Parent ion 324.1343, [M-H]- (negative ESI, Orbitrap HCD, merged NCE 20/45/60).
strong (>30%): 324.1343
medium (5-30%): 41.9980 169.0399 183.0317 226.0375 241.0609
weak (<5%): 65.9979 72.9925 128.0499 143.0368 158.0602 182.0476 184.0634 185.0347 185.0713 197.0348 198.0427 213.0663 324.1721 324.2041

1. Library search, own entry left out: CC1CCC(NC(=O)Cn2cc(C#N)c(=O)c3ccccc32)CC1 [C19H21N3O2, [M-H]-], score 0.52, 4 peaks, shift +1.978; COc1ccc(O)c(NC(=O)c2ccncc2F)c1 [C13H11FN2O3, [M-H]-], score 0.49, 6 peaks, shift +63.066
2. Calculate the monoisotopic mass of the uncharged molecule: 325.1426
3. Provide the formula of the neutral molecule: C18H19N3O3
4. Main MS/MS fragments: 185.0347 C10H5N2O2-, 184.0634 C11H8N2O-, 183.0317 C11H5NO2-, 169.0399 C10H5N2O-, 41.9980 CNO-
5. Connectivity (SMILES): COc1ccc2nccc(C(=O)Nc3cc(C(C)(C)C)no3)c2c1
6. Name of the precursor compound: N-(3-tert-butyl-1,2-oxazol-5-yl)-6-methoxyquinoline-4-carboxamide
